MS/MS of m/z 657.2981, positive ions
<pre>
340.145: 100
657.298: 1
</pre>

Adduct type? [2M+Na]+
Write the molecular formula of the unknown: C17H20FN3O2
MS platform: Bruker timsTOF Pro 2
CE: stepped 20/40/60 eV
Collision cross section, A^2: 269.8
